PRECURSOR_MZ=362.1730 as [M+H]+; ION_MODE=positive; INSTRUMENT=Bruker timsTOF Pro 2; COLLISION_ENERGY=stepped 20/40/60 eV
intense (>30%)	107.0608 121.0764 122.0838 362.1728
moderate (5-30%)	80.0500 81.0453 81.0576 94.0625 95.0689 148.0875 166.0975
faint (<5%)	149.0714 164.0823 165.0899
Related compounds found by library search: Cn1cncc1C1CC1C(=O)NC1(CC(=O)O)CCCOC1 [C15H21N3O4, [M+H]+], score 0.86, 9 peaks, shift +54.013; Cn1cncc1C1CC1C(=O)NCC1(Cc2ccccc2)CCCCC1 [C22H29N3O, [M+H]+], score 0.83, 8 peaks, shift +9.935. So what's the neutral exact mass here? 361.1651. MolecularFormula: C19H19N7O. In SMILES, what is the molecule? Cn1cncc1C1CC1C(=O)Nc1n[nH]c2c1c(-c1ccccc1)nn2C.
